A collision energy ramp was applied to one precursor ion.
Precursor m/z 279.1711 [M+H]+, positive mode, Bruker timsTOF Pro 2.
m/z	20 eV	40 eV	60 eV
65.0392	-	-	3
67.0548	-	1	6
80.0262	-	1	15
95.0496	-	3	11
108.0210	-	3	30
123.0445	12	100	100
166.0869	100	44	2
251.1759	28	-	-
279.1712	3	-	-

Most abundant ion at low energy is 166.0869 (C9H12NO2+); at high energy it is 123.0445 (C7H7O2+).
Question: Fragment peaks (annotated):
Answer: 251.1759 C14H23N2O2+; 166.0869 C9H12NO2+; 123.0445 C7H7O2+; 108.0210 C6H4O2+; 95.0496 C6H7O+; 80.0262 C5H4O+
Question: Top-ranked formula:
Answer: C15H22N2O3
Question: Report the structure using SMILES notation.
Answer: CCc1occc1C(=O)N1CCNC(=O)C1CC(C)C
